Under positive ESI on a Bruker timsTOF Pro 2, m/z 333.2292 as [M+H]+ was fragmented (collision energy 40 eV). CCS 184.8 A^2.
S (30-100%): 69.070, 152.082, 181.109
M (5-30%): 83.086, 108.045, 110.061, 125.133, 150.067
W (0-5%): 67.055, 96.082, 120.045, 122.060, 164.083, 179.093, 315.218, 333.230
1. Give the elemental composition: C18H28N4O2
2. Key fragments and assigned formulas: 181.109 C8H13N4O+, 152.082 C7H10N3O+, 125.133 C9H17+, 83.086 C6H11+, 69.070 C5H9+
3. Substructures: amide, pyrrolidine, pyrimidine
4. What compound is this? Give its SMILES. CC1CC(C(=O)N2CCC(c3cc(O)nc(N)n3)C2)CC(C)(C)C1
